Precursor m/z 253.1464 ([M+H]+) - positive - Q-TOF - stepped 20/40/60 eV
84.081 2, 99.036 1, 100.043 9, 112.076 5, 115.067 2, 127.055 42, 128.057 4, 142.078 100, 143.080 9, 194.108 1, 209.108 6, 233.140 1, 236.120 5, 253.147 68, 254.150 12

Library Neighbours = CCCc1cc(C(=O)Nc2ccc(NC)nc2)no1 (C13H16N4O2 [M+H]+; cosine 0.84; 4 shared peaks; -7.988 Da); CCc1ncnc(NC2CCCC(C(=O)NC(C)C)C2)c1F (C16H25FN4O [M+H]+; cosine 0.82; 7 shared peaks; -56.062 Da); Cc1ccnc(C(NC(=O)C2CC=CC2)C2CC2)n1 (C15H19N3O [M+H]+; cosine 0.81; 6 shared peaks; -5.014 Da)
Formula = C12H17FN4O
Precursor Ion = C12H18FN4O+
Diagnostic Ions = 84.081 = tetrahydropyridinium (piperidine type)
Smiles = CCc1ncnc(NC2CCC(=O)NC2C)c1F
